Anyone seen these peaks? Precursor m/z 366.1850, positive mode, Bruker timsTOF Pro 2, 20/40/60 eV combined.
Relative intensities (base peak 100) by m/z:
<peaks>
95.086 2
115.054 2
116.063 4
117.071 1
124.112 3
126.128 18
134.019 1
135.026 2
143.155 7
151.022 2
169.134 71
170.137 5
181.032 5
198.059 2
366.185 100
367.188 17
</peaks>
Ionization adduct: [M+H]+. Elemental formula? C18H27N3O3S. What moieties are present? tertiary amine, urea, benzene ring. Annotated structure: CN1CCCCC(CNC(=O)NCC2CS(=O)(=O)c3ccccc32)C1.
